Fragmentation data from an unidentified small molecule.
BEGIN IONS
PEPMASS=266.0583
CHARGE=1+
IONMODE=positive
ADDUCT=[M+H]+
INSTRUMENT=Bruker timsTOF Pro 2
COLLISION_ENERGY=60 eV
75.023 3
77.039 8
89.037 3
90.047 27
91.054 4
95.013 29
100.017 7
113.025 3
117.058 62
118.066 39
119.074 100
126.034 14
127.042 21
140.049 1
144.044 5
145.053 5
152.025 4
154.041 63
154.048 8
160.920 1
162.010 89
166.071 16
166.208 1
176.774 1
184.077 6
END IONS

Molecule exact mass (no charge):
265.0506
Formula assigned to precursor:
C13H13ClNO3+
The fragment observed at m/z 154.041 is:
C8H9ClN+
Which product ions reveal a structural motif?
77.039 = phenyl
Which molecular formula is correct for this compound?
C13H12ClNO3
What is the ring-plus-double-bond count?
8
Output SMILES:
O=C(O)C1(C(=O)N2CCc3ccc(Cl)cc32)CC1
Which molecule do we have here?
1-(6-chloro-2,3-dihydro-1H-indole-1-carbonyl)cyclopropane-1-carboxylic acid
